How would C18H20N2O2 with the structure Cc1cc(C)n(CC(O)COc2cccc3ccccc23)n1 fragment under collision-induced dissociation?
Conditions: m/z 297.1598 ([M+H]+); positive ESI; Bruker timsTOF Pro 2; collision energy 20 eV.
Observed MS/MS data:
m/e                  RelativeIntensity    Ion
--------------------------------------------------------------
97.0761              6.3                  C5H9N2+
109.0762             3.8                  C6H9N2+
110.0838             3.6                  C6H10N2+
153.1029             100.0                C8H13N2O+
183.0809             5.7                  C13H11O+
279.1486             3.6                  C18H19N2O+
297.1601             87.2                 C18H21N2O2+
